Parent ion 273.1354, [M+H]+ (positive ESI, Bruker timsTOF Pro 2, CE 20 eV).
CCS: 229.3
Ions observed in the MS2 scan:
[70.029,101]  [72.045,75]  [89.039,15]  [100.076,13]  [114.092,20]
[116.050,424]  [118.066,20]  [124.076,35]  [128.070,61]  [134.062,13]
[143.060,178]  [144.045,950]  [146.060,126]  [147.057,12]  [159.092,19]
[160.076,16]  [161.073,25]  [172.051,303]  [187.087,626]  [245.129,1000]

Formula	C14H16N4O2
Groups	amide, benzene ring, morpholine
Smiles	CC1COCCN1C(=O)c1ccccc1-n1ccnn1
